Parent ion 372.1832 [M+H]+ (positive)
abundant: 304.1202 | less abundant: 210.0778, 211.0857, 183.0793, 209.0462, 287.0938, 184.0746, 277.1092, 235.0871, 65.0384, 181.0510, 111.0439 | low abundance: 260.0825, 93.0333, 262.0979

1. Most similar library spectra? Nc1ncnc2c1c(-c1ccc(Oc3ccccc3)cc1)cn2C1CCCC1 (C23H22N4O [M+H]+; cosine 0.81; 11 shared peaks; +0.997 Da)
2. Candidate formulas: C19H22FN5O2 (+0.5 ppm), C22H21N5O (+3.5 ppm), C18H27ClFN3O2 (-4.5 ppm); 28 CHNOPSFCl formulas within 5 ppm
3. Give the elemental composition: C22H21N5O
4. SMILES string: Nc1ncnc2c1c(-c1ccc(Oc3ccccc3)cc1)nn2C1CCCC1
5. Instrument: Orbitrap ID-X
6. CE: 60% (normalized)
